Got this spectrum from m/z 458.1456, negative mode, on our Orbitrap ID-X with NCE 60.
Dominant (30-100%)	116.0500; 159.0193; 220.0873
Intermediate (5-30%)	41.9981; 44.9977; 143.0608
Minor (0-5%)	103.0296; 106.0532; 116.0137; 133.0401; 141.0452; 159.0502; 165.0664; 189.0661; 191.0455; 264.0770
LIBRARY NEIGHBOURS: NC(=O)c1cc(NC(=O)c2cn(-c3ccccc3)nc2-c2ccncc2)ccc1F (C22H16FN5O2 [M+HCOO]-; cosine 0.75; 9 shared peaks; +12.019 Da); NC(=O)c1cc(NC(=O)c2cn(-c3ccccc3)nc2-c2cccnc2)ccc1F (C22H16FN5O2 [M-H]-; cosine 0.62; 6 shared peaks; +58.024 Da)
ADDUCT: [M+HCOO]-
CANDIDATE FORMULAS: C12H21F2N7O7 (+0.8 ppm), C23H22ClF2N3 (+0.9 ppm), C23H19N5O3 (-3.4 ppm), C19H23N7S2 (+4.3 ppm); 72 CHNOPSFCl formulas within 5 ppm
FORMULA: C23H19N5O3
FRAGMENTS: 220.0873 C14H10N3-, 159.0193 C8H3N2O2-, 143.0608 C9H7N2-
SMILES: COC(=O)Nc1ccc(NC(=O)c2cn(-c3ccccc3)nc2-c2cccnc2)cc1
